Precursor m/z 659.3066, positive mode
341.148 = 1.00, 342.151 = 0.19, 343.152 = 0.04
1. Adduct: [2M+Na]+
2. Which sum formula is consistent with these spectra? C17H22N2O4
3. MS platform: Bruker timsTOF Pro 2
4. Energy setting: 40 eV
5. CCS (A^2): 244.5
